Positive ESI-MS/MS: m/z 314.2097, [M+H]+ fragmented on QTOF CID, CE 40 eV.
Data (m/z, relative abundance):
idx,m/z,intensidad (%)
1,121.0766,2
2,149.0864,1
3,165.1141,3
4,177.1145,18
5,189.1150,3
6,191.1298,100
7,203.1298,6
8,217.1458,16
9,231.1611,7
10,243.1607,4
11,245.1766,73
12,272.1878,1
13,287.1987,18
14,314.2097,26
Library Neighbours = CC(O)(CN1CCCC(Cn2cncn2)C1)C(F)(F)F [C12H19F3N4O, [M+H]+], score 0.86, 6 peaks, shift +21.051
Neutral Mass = 313.2015
Candidate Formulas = C13H24FN7O (-0.7 ppm), C16H23N7 (+3.0 ppm), C15H27N3O4 (+7.2 ppm); 16 CHNOPSFCl formulas within 10 ppm
Formula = C16H23N7
Precursor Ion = C16H24N7+
Groups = piperidine, pyrrolidine, pyrimidine
Smiles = c1nc(N2CCCC2)cc(N2CCCC(Cn3cncn3)C2)n1
Name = 4-(pyrrolidin-1-yl)-6-{3-[(1H-1,2,4-triazol-1-yl)methyl]piperidin-1-yl}pyrimidine
